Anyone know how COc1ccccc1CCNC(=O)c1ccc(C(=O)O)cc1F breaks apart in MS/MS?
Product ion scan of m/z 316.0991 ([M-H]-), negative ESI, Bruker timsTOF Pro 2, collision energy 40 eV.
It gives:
strong [over 30%]: m/z 117.022
medium [5 to 30%]: m/z 89.026
weak [up to 5%]: m/z 88.019; 95.029; 106.042; 131.037; 144.046
CCS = 191.7
